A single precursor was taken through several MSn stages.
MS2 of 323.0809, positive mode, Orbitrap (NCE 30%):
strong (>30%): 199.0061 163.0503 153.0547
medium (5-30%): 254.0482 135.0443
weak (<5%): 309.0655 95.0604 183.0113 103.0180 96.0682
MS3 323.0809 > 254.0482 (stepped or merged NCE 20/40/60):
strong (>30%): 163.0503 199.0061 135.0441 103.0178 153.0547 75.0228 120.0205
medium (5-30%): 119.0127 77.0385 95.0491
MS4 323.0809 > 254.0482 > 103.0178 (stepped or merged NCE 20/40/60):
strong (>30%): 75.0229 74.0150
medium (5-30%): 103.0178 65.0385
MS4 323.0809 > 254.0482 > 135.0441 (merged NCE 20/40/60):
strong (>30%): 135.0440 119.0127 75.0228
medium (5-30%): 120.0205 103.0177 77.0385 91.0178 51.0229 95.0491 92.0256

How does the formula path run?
C13H15N4O4S+ -(C2H3N3)-> C11H12NO4S+ -(C4H9NO3S)-> C7H3O+
C13H15N4O4S+ -(C2H3N3)-> C11H12NO4S+ -(C3H5NO2S)-> C8H7O2+
- Name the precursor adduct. [M+H]+
- Elemental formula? C13H14N4O4S
- Annotated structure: c1cc(S(=O)(=O)N2CC(n3ccnn3)C2)ccc1C(=O)OC
